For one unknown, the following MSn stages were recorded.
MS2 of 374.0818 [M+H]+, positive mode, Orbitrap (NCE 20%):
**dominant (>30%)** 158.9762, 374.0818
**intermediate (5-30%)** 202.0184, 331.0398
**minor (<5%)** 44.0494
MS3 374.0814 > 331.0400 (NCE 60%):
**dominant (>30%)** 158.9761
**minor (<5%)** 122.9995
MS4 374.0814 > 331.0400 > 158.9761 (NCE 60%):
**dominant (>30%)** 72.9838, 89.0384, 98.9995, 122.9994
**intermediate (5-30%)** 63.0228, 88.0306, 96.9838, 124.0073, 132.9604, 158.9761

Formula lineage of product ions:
C19H18Cl2N3O+ -(C2H5N)-> C17H13Cl2N2O+ -(C10H8N2O)-> C7H5Cl2+
So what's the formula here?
C19H17Cl2N3O
Report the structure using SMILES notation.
CN1CC(c2nc3ccccc3n2Cc2ccc(Cl)c(Cl)c2)CC1=O
